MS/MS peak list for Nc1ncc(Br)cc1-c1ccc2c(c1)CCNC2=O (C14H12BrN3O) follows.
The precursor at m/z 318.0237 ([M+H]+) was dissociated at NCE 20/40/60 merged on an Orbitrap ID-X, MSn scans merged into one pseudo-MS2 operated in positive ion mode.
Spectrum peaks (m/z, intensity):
high (>30%): 318.023 [C14H13BrN3O+]
mid (5-30%): 178.065 [C13H8N+]	179.073 [C13H9N+]	181.076 [C12H9N2+]	195.092 [C13H11N2+]	258.987 [C12H8BrN2+]	259.994 [C12H9BrN2+]	275.018 [C13H12BrN2+]
